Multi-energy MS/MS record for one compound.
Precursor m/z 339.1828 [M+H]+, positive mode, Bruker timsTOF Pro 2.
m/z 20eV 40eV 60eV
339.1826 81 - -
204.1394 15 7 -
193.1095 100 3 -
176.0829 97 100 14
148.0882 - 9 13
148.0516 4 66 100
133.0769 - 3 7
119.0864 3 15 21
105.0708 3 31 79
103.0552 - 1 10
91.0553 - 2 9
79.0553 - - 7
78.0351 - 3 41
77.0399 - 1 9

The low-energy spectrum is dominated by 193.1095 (C9H13N4O+), the high-energy spectrum by 148.0516 (C7H6N3O+).
Fragmentation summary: 204.1394 C13H18NO+, 193.1095 C9H13N4O+, 176.0829 C9H10N3O+, 148.0882 C8H10N3+, 148.0516 C7H6N3O+, 119.0864 C9H11+, 105.0708 C8H9+, 78.0351 C5H4N+. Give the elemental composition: C19H22N4O2. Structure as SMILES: Cc1ccc(CCC(=O)NCCCn2nc3ccccn3c2=O)cc1.
